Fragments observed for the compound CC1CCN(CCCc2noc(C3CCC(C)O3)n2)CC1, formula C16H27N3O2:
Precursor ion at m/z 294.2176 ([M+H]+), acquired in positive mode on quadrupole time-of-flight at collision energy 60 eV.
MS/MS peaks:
67.055 71 C5H7+
68.050 72 C4H6N+
83.061 73 C4H7N2+
85.065 100 C5H9O+
85.076 78 C4H9N2+
97.078 99 C5H9N2+
112.112 80 C7H14N+
167.155 67
